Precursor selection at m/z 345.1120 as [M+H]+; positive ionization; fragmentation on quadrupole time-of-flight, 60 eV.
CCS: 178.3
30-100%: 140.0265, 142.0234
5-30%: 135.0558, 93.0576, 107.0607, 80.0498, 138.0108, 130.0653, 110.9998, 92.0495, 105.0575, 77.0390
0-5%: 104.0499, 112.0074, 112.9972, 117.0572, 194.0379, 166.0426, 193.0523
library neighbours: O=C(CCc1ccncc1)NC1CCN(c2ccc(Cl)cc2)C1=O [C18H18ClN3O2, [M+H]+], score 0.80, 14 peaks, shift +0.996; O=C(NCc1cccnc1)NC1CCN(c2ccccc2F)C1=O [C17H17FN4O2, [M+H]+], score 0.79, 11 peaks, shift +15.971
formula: C17H17ClN4O2
precursor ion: C17H18ClN4O2+
fragments: 140.0265 C7H7ClN+; 135.0558 C7H7N2O+; 93.0576 C6H7N+
diagnostic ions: 77.0390 = phenyl
smiles: O=C(NCc1ccncc1)NC1CCN(c2ccc(Cl)cc2)C1=O
name: 3-[1-(4-chlorophenyl)-2-oxopyrrolidin-3-yl]-1-[(pyridin-4-yl)methyl]urea
